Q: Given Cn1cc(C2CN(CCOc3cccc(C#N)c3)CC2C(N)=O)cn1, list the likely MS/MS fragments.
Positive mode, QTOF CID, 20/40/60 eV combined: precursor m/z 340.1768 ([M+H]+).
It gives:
80.050 4
94.065 6
95.061 38
118.063 5
121.076 17
123.083 6
133.076 5
146.061 5
148.088 6
149.071 13
166.098 9
175.087 11
269.140 12
295.155 9
323.151 39
340.177 100
CCS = 190.1
